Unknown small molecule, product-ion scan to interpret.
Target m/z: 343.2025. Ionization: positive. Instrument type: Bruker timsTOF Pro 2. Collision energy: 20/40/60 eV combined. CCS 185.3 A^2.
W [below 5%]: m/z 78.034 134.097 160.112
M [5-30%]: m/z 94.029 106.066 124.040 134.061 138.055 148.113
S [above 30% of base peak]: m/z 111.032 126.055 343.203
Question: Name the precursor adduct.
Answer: [M+H]+
Question: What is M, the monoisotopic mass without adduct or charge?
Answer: 342.1943
Question: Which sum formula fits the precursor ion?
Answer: C20H27N2O3+
Question: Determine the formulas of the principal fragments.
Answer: 160.112 C11H14N+, 148.113 C10H14N+, 138.055 C7H8NO2+, 134.097 C9H12N+, 126.055 C6H8NO2+, 124.040 C6H6NO2+, 111.032 C5H5NO2+, 94.029 C5H4NO+
Question: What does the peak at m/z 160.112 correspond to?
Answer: C11H14N+
Question: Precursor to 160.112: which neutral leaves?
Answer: C9H13NO3
Question: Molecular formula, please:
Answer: C20H26N2O3
Question: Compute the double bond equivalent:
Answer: 9
Question: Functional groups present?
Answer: amide, methoxy, benzene ring, pyridine
Question: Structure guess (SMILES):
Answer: COc1ncccc1OCC(=O)Nc1c(C(C)C)cccc1C(C)C
